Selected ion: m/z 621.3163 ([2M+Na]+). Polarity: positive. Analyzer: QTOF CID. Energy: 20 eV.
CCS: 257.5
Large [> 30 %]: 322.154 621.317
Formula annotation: C17H21N3O2
